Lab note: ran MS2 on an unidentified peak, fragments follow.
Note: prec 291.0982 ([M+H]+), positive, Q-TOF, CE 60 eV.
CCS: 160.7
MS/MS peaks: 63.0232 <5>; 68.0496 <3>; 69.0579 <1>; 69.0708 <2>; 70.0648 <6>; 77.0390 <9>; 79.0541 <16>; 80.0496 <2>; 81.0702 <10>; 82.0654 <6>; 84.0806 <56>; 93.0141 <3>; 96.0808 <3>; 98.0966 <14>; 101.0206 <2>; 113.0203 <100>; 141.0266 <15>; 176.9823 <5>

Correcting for [M+H]+, the parent compound comes out at 291.0982 - 1.0073 = 290.0909 Da.
Mass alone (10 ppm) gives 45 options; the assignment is C12H16F2N2O2S, error +3.0 ppm, RDBE 5.
Reading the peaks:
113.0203 C6H3F2+, loss of C6H14N2O2S
98.0966 C6H12N+, loss of C6H5F2NO2S
84.0806 C5H10N+, loss of C7H7F2NO2S; tetrahydropyridinium (piperidine type)
81.0702 C6H9+, loss of C6H8F2N2O2S
79.0541 C6H7+, loss of C6H10F2N2O2S
Suggested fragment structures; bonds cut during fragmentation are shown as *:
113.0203 *c1cccc(F)c1F
98.0966 *CC1CCCCN1
84.0806 *C1CCCCN1
This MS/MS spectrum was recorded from c1ccc(S(=O)(=O)NCC2CCCCN2)c(F)c1F, which has the formula C12H16F2N2O2S.
